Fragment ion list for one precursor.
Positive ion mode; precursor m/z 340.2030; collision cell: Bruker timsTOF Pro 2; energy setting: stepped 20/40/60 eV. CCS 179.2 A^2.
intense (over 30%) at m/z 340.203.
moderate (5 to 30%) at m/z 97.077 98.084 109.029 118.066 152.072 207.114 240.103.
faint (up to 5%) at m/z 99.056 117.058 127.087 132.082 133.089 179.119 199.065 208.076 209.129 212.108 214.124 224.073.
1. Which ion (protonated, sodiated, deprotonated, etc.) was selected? [M+H]+
2. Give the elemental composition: C20H25N3O2
3. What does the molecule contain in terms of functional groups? amide, secondary amine, aniline nitrogen, benzene ring, furan
4. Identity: 1-{[2-(1,4-diazepane-1-carbonyl)furan-3-yl]methyl}-2-methyl-2,3-dihydro-1H-indole
5. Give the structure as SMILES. CC1Cc2ccccc2N1Cc1ccoc1C(=O)N1CCCNCC1
